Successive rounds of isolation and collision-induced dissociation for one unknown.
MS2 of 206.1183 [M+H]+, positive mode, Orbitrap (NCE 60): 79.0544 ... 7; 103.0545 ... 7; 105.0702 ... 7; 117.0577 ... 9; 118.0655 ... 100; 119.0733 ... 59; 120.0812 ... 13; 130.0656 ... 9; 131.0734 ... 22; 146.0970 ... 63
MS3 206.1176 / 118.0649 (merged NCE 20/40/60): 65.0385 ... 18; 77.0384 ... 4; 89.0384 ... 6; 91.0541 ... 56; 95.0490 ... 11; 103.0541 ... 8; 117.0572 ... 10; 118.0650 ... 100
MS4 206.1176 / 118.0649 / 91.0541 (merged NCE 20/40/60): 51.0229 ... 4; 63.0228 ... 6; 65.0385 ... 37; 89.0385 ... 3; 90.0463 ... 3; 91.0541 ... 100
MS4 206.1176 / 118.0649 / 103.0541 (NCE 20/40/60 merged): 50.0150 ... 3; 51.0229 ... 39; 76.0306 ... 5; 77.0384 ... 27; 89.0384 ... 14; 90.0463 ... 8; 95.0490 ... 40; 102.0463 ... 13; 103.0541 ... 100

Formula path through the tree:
C12H16NO2+, minus C4H8O2 gives C8H8N+, minus CHN gives C7H7+
C12H16NO2+, minus C4H8O2 gives C8H8N+, minus HN gives C8H7+
formula	C12H15NO2
smiles	CC(CC(=O)O)N1CCc2ccccc21
